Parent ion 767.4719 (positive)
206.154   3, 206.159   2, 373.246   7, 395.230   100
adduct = [2M+Na]+
formula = C22H32N2O3
fragments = 395.230 C22H32N2NaO3+
groups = amide, benzene ring, piperidine
smiles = CC(=O)NC1(C(=O)N2CCC(OCCc3ccccc3)CC2)CCCCC1
instrument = Bruker timsTOF Pro 2
collision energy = 20 eV
ccs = 272.9
